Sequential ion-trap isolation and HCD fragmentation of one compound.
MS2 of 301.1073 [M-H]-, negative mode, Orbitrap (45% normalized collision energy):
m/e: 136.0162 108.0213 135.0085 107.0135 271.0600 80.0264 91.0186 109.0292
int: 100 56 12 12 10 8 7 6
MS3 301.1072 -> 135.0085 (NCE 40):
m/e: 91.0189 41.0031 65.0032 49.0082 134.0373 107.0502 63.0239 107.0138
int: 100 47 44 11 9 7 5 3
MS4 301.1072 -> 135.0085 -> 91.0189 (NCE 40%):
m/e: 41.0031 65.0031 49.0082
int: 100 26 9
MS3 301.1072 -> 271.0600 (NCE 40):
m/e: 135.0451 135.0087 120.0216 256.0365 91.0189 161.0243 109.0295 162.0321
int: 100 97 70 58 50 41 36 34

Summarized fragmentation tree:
C17H17O5- -(C10H14O2)-> C7H3O3- -(CO2)-> C6H3O-
C17H17O5- -(C2H6)-> C15H11O5-
FORMULA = C17H18O5
SMILES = COc1cc(OC)cc(C(C)C(=O)c2ccc(O)cc2O)c1
